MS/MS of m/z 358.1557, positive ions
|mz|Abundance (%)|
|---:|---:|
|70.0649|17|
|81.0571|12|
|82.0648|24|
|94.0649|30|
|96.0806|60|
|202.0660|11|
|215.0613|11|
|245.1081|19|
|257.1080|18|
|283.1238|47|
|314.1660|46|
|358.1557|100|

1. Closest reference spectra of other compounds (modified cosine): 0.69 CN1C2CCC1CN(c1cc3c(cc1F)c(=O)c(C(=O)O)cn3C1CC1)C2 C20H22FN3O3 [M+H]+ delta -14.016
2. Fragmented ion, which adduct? [M+H]+
3. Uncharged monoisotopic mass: 357.1489
4. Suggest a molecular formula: C19H20FN3O3
5. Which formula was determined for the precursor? C19H21FN3O3+
6. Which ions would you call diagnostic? 70.0649 = pyrrolinium (proline/pyrrolidine immonium)
7. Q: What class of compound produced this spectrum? Quinolines and derivatives / Quinoline carboxylic acids
8. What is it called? Danofloxacin
9. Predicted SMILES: C1C2CC(CN2c2cc3c(cc2F)c(=O)c(C(=O)O)cn3C2CC2)N1C
10. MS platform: Orbitrap ID-X, MSn scans merged into one pseudo-MS2
11. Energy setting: merged NCE 20/30/40/45/60
